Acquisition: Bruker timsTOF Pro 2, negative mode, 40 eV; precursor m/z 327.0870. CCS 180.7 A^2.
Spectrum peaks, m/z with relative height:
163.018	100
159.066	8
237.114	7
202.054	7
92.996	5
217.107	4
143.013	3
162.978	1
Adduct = [M-H]-
Candidate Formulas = C14H12F4N4O (-1.4 ppm), C11H18F6O2S (+3.4 ppm), C13H19F3O4S (-4.1 ppm), C11H14ClFN8O (-6.2 ppm); 74 CHNOPSFCl formulas within 10 ppm
Formula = C14H12F4N4O
Fragments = 163.018 C7H3F4-
Smiles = O=C(NCc1nnc2n1CCC2)c1ccc(F)c(C(F)(F)F)c1
